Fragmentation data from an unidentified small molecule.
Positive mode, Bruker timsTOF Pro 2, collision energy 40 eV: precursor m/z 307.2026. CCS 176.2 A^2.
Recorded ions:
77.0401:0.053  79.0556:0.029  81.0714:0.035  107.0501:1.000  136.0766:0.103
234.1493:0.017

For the [M+H]+ case the neutral comes to 307.2026 - 1.0073 = 306.1953 Da.
For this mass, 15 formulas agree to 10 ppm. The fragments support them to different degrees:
C14H27FN2O4 -0.5 ppm, 99%
C17H26N2O3 +3.2 ppm, 100%
C10H23FN8O2 +8.2 ppm, 100%
Fragment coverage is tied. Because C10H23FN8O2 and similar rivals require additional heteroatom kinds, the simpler C17H26N2O3 is chosen (+3.2 ppm; RDBE 6).
Top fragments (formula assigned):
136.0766 C8H10NO+, loss of C9H17NO2
107.0501 C7H7O+, loss of C10H20N2O2
81.0714 C6H9+, loss of C11H18N2O3
77.0401 C6H5+, loss of C11H22N2O3; phenyl
Rough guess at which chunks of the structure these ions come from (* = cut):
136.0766 *CN(*)Cc1cccc(O)c1
107.0501 *Cc1cccc(O)c1
81.0714 *C1CCC(*)CC1
77.0401 *c1cccc(*)c1
With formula C17H26N2O3, the structure that explains the spectrum is Oc1cccc(CN(CC(=O)N(C)C)C2CCC(O)CC2)c1.
Alternative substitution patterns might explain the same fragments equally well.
